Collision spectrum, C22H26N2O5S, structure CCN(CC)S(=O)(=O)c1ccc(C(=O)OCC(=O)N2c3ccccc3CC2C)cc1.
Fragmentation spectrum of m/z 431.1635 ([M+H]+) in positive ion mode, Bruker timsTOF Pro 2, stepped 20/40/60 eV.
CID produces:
strong (>30%): 240.0693 176.1074 105.0338
medium (5-30%): 431.1638 298.0748 242.0664 134.0965 120.0481 92.0167 77.0388
weak (<5%): 197.0508 133.0888
Collision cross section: 212.7
